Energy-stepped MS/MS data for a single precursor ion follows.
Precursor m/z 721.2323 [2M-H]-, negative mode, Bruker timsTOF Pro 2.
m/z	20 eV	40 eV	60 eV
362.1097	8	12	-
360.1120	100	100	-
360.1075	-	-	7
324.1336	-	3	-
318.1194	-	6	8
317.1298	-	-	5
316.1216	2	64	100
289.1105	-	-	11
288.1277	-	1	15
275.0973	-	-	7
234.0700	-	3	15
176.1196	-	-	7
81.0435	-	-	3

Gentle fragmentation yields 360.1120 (C18H19ClN3O3-) as the main ion, while stronger fragmentation makes 316.1216 (C17H19ClN3O-) the main ion.
1. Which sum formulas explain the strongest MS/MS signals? 360.1120 C18H19ClN3O3-; 316.1216 C17H19ClN3O-; 288.1277 C16H19ClN3-; 234.0700 C13H13ClNO-
2. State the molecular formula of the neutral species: C18H20ClN3O3
3. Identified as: 5-[2-(4-chlorophenyl)azepane-1-carbonyl]-1-methyl-1H-pyrazole-3-carboxylic acid
4. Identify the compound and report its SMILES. Cn1nc(C(=O)O)cc1C(=O)N1CCCCCC1c1ccc(Cl)cc1
